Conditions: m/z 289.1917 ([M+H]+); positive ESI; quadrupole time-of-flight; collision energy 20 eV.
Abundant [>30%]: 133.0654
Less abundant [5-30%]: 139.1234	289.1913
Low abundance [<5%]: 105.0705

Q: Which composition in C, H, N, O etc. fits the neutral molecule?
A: C17H24N2O2
Q: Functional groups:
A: amide, benzene ring
Q: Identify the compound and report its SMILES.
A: CCc1ccccc1C(=O)N1CCCC(CC(N)=O)CC1
Q: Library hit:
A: 2-[1-(2-ethylbenzoyl)azepan-4-yl]acetamide
